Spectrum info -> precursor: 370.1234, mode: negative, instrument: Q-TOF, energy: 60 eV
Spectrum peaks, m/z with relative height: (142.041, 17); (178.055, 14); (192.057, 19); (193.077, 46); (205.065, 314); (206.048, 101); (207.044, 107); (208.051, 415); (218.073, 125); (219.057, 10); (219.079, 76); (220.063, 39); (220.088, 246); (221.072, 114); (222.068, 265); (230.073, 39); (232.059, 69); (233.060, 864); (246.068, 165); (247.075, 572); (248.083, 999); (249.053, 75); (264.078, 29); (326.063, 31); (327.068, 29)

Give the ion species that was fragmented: [M-H]-. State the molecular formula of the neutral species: C19H21N3O3S. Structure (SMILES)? Cc1cc(Nc2ncnc3ccc(S(C)(=O)=O)cc23)ccc1OC(C)C.
